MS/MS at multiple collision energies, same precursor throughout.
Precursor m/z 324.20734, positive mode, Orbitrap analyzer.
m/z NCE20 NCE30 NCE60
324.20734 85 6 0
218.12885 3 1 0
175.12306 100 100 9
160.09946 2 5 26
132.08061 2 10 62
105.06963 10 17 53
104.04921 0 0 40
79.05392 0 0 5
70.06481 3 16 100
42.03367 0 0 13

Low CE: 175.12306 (C11H15N2+) most intense. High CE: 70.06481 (C4H8N+) most intense.
- Which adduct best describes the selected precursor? [M+H]+
- Assign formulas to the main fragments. 175.12306 C11H15N2+, 160.09946 C10H12N2+, 132.08061 C9H10N+, 105.06963 C8H9+, 104.04921 C7H6N+, 70.06481 C4H8N+, 42.03367 C2H4N+
- Molecular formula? C20H25N3O
- Canonical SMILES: c1ccc(N2CCN(CC(=O)NCc3ccc(C)cc3)CC2)cc1
